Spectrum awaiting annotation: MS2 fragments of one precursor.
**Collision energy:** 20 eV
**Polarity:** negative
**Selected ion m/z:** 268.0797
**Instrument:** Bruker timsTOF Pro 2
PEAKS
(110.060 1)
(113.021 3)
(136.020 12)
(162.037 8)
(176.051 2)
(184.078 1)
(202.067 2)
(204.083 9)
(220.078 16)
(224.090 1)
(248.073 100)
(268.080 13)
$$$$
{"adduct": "[M-H]-", "formula": "C13H13F2NO3", "smiles": "CC1(C(=O)O)CCCN1C(=O)c1ccc(F)cc1F", "name": "1-(2,4-difluorobenzoyl)-2-methylpyrrolidine-2-carboxylic acid"}
